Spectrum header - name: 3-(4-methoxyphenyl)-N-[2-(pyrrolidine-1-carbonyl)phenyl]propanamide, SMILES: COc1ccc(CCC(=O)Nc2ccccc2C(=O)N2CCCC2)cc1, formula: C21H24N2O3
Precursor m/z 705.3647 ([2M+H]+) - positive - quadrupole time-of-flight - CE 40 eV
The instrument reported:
strong (>30%): 72.0817 [C4H10N+] 282.1125 [C17H16NO3+]
medium (5-30%): 353.1853 [C21H25N2O3+] 191.1188 [C11H15N2O+]
weak (<5%): 121.0665 [C8H9O+]
